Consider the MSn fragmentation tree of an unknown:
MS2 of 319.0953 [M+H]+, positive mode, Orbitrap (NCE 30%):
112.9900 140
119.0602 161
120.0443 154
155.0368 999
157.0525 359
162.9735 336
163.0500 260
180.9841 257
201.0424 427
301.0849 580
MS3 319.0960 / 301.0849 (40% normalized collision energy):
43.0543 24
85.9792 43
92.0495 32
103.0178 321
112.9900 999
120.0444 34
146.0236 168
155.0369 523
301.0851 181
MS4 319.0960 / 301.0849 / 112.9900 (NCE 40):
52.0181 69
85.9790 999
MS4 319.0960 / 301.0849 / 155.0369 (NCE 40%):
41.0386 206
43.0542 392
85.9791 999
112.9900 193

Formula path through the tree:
C15H16ClN4O2+, minus H2O gives C15H14ClN4O+, minus C11H12N2O gives C4H2ClN2+
C15H16ClN4O2+, minus H2O gives C15H14ClN4O+, minus C8H6N2O gives C7H8ClN2+
Question: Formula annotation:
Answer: C15H15ClN4O2
Question: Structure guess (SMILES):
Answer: CC(C)c1ncc(Cl)c(C(=O)Nc2ccc(C(N)=O)cc2)n1
